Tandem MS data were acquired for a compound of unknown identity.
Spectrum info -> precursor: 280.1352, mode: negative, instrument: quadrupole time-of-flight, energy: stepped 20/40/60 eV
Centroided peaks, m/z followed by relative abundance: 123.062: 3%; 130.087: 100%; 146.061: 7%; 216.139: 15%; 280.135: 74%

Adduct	[M-H]-
Formula	C15H20FNO3
Smiles	CCC(C)C(NC(=O)C(C)c1ccccc1F)C(=O)O
